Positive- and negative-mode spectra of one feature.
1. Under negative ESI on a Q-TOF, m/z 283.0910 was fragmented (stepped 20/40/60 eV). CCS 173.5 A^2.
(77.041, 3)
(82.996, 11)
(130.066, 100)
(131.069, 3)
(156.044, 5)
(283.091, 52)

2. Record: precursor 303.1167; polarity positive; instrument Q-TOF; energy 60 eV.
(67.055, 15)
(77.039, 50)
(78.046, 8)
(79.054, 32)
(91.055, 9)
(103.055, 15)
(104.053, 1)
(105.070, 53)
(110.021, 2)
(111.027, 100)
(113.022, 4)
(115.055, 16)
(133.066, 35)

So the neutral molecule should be 302.1088 from 283.0910 as [M-H-H2O]-, 302.1094 from 303.1167 as [M+H]+.
{"formula": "C16H18N2O2S", "fragments": "from the [M-H-H2O]- precursor, 156.044 C10H6NO-; 130.066 C9H8N-; 82.996 C4H3S-", "smiles": "CC(NC(=O)NC1c2ccccc2CC1O)c1cccs1"}
